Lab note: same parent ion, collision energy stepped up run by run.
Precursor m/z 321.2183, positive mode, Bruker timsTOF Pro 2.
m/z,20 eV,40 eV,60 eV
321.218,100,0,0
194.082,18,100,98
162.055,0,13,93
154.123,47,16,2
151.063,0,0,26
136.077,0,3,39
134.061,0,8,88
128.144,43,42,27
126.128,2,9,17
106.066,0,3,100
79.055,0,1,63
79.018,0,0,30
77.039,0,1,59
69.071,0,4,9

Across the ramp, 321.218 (C18H29N2O3+) is the base peak at the low end and 106.066 (C7H8N+) at the high end.
Question: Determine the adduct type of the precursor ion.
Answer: [M+H]+
Question: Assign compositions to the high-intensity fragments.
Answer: 194.082 C10H12NO3+; 162.055 C9H8NO2+; 154.123 C9H16NO+; 151.063 C8H9NO2+; 136.077 C8H10NO+; 134.061 C8H8NO+; 128.144 C8H18N+; 126.128 C8H16N+
Question: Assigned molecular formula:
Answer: C18H28N2O3
Question: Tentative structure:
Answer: CCc1[nH]c(C(=O)N2CC(C)CCCC2C)c(C)c1C(=O)OC
Question: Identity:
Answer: methyl 5-(2,6-dimethylazepane-1-carbonyl)-2-ethyl-4-methyl-1H-pyrrole-3-carboxylate
